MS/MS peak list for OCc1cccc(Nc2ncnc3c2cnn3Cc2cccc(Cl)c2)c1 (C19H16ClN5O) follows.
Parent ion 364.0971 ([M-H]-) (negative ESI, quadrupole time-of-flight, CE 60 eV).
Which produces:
{238.0733 | 999 (C12H8N5O-); 220.0628 | 262 (C12H6N5-); 211.0626 | 180; 208.0620 | 42 (C11H6N5-); 193.0510 | 140 (C11H5N4-); 192.0560 | 115 (C12H6N3-); 171.0553 | 55; 165.0457 | 23; 147.0574 | 23; 133.0391 | 34; 90.0096 | 71}
Ion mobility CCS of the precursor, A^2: 195.9
